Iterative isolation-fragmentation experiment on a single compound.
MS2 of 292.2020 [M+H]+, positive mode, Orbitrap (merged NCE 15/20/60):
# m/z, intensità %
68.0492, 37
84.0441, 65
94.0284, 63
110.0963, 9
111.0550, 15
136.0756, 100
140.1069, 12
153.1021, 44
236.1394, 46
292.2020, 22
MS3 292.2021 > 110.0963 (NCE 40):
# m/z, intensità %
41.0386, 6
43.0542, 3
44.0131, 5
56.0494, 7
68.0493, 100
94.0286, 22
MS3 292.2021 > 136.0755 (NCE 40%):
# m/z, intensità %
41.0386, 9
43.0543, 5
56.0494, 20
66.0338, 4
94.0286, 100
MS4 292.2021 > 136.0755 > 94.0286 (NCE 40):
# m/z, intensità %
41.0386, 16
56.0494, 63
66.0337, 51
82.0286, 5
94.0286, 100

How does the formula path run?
C16H26N3O2+ -(C9H14N2O2)-> C7H12N+
C16H26N3O2+ -(C8H16N2O)-> C8H10NO+ -(C3H6)-> C5H4NO+
Formula: C16H25N3O2
Smiles: O=C1CC(NC(=O)c2cccn2C(C)C)CN1C(C)(C)C
